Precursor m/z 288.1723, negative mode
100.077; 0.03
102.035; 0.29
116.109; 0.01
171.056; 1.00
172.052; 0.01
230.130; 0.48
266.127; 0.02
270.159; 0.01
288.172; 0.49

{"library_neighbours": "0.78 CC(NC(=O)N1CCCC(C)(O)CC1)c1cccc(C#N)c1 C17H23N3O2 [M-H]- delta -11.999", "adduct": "[M-H]-", "formula": "C16H23N3O2", "precursor_ion": "C16H22N3O2-", "smiles": "N#Cc1cccc(C(C)NC(=O)N(CC)CC(C)(C)O)c1", "instrument": "Bruker timsTOF Pro 2", "collision_energy": "20 eV", "ccs": "173.0"}
